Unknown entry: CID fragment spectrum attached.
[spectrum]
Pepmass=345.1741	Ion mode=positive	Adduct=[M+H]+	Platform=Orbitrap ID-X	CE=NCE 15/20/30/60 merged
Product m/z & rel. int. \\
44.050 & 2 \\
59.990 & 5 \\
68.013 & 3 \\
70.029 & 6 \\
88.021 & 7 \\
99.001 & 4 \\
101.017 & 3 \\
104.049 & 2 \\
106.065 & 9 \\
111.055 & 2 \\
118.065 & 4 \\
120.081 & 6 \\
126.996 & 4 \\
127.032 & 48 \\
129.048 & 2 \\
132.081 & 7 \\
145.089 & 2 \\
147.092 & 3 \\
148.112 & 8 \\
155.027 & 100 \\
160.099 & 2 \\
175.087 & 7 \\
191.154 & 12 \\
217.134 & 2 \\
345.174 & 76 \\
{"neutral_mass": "344.1671", "precursor_ion": "C18H25N4OS+", "fragments": "191.154 C12H19N2+; 175.087 C10H11N2O+; 155.027 C6H7N2OS+; 148.112 C10H14N+; 132.081 C9H10N+; 127.032 C5H7N2S+; 120.081 C8H10N+; 106.065 C7H8N+", "formula": "C18H24N4OS", "rdbe": "9", "groups": "amide, aniline nitrogen, benzene ring, piperazine, thiazole", "smiles": "CCNc1ncc(C(=O)N2CCN(c3ccccc3)CC2CC)s1"}
